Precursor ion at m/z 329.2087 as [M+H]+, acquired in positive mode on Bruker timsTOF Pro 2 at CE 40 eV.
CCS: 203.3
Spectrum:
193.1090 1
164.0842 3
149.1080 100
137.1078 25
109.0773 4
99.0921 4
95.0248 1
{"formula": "C17H24N6O", "smiles": "N1(Cc2c(C)nc3n2CCCC3)CCN(C(=O)c2cn[nH]c2)CC1"}
